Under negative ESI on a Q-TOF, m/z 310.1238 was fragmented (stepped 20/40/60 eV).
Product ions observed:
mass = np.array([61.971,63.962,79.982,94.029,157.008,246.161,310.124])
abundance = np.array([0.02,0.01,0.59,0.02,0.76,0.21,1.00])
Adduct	[M-H]-
Neutral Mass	311.1304
Precursor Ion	C14H20N3O3S-
Fragments	157.008 C5H5N2O2S-; 79.982 H2NO2S-
Formula	C14H21N3O3S
Rdbe	6
Groups	amide, sulfonamide, pyridine
Smiles	CC1(C)C(CNC(=O)c2ccnc(S(N)(=O)=O)c2)C1(C)C
